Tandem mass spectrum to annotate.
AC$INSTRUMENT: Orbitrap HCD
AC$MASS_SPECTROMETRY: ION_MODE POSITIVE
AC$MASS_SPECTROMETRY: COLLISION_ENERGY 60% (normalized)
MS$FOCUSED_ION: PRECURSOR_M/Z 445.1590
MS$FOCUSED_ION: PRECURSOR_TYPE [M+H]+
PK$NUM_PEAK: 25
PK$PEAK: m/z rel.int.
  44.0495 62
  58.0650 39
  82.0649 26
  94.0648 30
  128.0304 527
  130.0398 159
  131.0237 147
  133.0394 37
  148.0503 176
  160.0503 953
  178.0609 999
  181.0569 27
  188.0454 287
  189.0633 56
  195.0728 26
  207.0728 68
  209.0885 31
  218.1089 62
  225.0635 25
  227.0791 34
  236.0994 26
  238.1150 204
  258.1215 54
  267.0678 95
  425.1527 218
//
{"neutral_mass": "444.1522", "precursor_ion": "C21H20F3N6O2+", "fragments": "425.1527 C21H19F2N6O2+, 238.1150 C12H14F2N3+, 188.0454 C9H6N3O2+, 160.0503 C8H6N3O+, 148.0503 C7H6N3O+, 131.0237 C7H3N2O+, 130.0398 C7H4N3+, 128.0304 C6H4F2N+", "neutral_losses": "FH (hydrogen fluoride) to 425.1527", "formula": "C21H19F3N6O2", "rdbe": "14", "smiles": "O=C(Cn1cnc2ncccc2c1=O)N1CC2CN(c3ccc(C(F)(F)F)cn3)CC2C1"}
